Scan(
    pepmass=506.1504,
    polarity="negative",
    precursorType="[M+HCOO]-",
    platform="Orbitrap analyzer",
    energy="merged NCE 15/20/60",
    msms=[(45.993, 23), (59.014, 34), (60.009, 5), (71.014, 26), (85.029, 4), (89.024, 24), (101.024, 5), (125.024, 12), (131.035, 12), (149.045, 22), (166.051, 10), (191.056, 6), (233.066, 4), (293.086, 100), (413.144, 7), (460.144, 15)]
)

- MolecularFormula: C19H27NO12
- SMILES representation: c1cc(CC[N+](=O)[O-])ccc1OC1OC(COC2OCC(O)C(O)C2O)C(O)C(O)C1O
- Common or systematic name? Thalictricoside
- Source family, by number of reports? Alismataceae
